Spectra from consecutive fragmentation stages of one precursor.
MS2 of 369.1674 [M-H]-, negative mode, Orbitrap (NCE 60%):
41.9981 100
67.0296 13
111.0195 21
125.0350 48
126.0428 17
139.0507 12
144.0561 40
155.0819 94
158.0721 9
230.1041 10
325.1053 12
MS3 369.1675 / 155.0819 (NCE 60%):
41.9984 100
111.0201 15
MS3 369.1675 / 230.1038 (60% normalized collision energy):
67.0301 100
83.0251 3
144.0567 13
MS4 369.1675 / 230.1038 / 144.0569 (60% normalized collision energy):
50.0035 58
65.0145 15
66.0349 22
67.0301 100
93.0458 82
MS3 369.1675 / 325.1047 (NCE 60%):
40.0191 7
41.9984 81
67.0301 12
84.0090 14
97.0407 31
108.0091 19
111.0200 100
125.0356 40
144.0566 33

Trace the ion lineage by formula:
C18H21N6O3-, minus C11H10N4O gives C7H11N2O2-
C18H21N6O3-, minus C7H9NO2 gives C11H12N5O-, minus C3H6N2O gives C8H6N3-
C18H21N6O3-, minus C3H8 gives C15H13N6O3-
formula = C18H22N6O3
name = 2-(4,4-diethyl-2,5-dioxoimidazolidin-1-yl)-N-{[2-(1H-imidazol-1-yl)pyridin-4-yl]methyl}acetamide
smiles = CCC1(CC)NC(=O)N(CC(=O)NCc2ccnc(-n3ccnc3)c2)C1=O
